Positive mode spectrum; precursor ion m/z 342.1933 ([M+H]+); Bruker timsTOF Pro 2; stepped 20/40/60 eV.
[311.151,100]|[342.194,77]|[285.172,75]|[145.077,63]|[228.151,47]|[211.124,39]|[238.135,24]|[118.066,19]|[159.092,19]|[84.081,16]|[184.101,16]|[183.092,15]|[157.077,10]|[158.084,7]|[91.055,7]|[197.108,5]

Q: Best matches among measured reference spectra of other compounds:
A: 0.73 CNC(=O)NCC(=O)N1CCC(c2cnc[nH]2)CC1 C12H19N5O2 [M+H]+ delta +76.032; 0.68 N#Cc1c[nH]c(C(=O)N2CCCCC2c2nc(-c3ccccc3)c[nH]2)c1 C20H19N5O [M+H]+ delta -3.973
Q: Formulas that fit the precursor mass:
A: C18H23N5O2 (+2.5 ppm), C13H29FN3O4P (-5.7 ppm), C13H23F4N5O (+6.3 ppm), C15H29F2NO3S (+7.0 ppm), C16H33Cl2NO2 (-8.2 ppm); 32 CHNOPSFCl formulas within 10 ppm
Q: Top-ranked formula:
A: C18H23N5O2
Q: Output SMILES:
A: CNC(=O)NCC(=O)N1CCCCC1c1nc(-c2ccccc2)c[nH]1
Q: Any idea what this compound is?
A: 3-methyl-1-{2-oxo-2-[2-(4-phenyl-1H-imidazol-2-yl)piperidin-1-yl]ethyl}urea
